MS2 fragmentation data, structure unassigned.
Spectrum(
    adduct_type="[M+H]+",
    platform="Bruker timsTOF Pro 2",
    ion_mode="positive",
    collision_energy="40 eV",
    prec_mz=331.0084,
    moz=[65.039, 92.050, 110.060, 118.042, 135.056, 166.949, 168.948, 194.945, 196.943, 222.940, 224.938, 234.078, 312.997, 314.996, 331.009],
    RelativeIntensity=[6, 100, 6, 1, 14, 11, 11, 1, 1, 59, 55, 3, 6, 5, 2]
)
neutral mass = 330.0004
precursor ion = C15H12BrN2O2+
fragments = 312.997 C15H10BrN2O+, 222.940 C9H4BrO2+, 166.949 C7H4Br+, 135.056 C7H7N2O+, 92.050 C6H6N+
neutral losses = H2O (water) to 312.997
formula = C15H11BrN2O2
rdbe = 11
groups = amide, benzene ring, pyridine, furan, aryl bromide
smiles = Cc1cccc(NC(=O)c2cc3cccc(Br)c3o2)n1
